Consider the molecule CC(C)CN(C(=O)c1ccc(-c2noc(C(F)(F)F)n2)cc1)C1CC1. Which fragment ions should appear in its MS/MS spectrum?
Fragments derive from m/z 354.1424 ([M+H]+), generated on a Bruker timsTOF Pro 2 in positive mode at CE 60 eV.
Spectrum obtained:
mz,intensity,formula
68.9953,15,CF3+
75.0237,17,
90.0343,41,
116.0373,100,C7H4N2+
127.0297,11,
135.0358,20,
144.0322,93,C8H4N2O+
158.0216,8,
163.0309,13,
165.0263,14,C8H3F2N2+
193.0213,10,C9H3F2N2O+
241.0260,24,
CCS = 183.0
